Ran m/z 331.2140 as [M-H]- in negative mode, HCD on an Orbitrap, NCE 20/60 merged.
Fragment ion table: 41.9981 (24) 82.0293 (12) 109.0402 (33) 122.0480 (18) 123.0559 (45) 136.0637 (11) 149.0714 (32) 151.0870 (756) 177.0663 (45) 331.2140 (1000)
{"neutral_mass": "332.2212", "diagnostic_ions": "41.9981 = cyanate", "formula": "C18H28N4O2", "rdbe": "7", "smiles": "Cc1nc(C(C)C)[nH]c(=O)c1C(=O)NC1C2CCCC1CC(N)C2"}
